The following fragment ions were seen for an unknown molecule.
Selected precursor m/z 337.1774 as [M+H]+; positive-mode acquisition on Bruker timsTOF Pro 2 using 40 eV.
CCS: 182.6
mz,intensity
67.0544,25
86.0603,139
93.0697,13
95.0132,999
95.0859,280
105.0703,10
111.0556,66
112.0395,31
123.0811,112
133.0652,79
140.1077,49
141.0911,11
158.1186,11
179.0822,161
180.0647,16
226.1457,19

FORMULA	C17H24N2O5
SMILES	O=C(CCCNC(=O)c1ccco1)NC1CCCCCC1C(=O)O
